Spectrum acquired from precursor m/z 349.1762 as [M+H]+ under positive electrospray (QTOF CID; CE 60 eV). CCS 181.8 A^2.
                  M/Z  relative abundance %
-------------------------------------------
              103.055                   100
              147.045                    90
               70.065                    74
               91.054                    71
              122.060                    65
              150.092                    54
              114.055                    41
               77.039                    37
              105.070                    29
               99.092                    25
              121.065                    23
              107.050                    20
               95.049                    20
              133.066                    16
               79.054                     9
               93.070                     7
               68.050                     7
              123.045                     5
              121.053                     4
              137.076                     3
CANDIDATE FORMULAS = C9H26FN6O5P (+0.8 ppm), C18H24N2O5 (+1.2 ppm), C18H33ClS2 (-6.6 ppm), C15H28N2O5S (-8.5 ppm), C10H25FN4O8 (+9.4 ppm); 56 CHNOPSFCl formulas within 10 ppm
FORMULA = C18H24N2O5
FRAGMENTS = 150.092 C9H12NO+; 147.045 C9H7O2+; 122.060 C7H8NO+; 114.055 C5H8NO2+; 103.055 C8H7+; 91.054 C7H7+; 77.039 C6H5+; 70.065 C4H8N+
GROUPS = carboxylic acid; amide; benzene ring; pyrrolidine
SMILES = CCOc1ccccc1C(CC(=O)N1CCCC1C(=O)O)NC(C)=O
NAME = 1-[3-acetamido-3-(2-ethoxyphenyl)propanoyl]pyrrolidine-2-carboxylic acid
